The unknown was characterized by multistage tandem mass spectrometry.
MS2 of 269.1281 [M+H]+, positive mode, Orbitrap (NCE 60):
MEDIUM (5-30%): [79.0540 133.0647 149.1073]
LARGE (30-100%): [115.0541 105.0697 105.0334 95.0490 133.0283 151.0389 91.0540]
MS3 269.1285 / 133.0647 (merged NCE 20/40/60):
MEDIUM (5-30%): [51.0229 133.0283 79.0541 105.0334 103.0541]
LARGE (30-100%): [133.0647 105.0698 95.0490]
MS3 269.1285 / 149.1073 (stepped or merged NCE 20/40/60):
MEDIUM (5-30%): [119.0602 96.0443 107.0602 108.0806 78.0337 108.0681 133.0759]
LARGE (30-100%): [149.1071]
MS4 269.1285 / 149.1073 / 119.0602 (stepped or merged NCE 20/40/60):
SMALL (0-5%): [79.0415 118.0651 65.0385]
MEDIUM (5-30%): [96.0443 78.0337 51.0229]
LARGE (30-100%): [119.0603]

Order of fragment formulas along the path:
C16H17N2O2+, minus C7H8N2O gives C9H9O+
Which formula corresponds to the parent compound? C16H16N2O2
What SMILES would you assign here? CN(C(=O)c1ccccc1OC1CC1)c1ccccn1
